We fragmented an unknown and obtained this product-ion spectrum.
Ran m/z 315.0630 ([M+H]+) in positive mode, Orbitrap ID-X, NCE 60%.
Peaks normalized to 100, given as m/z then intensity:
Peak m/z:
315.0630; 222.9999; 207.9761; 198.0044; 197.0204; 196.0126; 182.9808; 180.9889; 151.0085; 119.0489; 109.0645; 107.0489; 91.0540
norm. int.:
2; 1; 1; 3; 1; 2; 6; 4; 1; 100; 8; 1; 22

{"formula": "C16H14N2OS2", "smiles": "CSc1nc2ccc(NC(=O)c3ccccc3C)cc2s1"}
